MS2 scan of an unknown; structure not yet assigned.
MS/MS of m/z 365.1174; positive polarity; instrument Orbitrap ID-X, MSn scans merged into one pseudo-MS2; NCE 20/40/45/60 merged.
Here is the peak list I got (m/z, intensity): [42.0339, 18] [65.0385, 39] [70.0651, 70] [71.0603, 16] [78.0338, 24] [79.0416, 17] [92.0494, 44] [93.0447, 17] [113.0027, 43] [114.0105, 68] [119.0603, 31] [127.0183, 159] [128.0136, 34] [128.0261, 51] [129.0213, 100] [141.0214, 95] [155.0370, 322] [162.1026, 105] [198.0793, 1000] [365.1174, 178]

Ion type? [M+H]+
Assign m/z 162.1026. C9H12N3+
What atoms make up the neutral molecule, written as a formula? C17H18ClFN4O2
Notes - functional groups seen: methoxy; urea; benzene ring; pyridine; piperazine; aryl fluoride; aryl chloride
Which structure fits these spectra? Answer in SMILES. COc1ccc(NC(=O)N2CCN(c3ccncc3Cl)CC2)cc1F
